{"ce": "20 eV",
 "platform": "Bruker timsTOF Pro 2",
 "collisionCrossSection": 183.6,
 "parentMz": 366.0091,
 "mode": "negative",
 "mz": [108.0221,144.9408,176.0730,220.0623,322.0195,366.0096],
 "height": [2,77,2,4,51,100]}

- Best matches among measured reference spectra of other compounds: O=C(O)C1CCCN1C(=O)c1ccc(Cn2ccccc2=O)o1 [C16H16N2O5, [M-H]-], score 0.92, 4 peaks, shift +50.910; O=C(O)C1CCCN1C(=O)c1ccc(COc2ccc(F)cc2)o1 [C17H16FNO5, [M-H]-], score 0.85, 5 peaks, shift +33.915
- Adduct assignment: [M-H]-
- What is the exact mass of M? 367.0168
- Neutral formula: C14H14BrN3O4
- Major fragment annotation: 322.0195 C13H13BrN3O2-; 220.0623 C11H10NO4-; 144.9408 C3H2BrN2-
- What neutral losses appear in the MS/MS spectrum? CO2 (carbon dioxide) to 322.0195
- Annotated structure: O=C(O)C1CCCN1C(=O)c1ccc(Cn2cc(Br)cn2)o1
